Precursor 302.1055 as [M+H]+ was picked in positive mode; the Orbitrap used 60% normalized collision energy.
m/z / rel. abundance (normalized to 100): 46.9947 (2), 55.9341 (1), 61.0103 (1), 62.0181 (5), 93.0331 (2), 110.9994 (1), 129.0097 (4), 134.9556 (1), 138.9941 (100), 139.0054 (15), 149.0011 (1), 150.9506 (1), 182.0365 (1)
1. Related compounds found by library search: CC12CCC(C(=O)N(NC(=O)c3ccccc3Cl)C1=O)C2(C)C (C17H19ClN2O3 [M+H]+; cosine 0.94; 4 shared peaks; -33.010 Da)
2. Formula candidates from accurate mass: C16H16ClN3O (+0.1 ppm), C11H21F2NO2S2 (+0.2 ppm), C8H18Cl2FN7 (-0.8 ppm), C14H12FN5O2 (+2.4 ppm); 15 CHNOPSFCl formulas within 5 ppm
3. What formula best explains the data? C16H16ClN3O
4. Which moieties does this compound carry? amide, benzene ring, pyridine, piperazine, aryl chloride
5. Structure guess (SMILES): O=C(c1ccccc1Cl)N1CCN(c2ccccn2)CC1
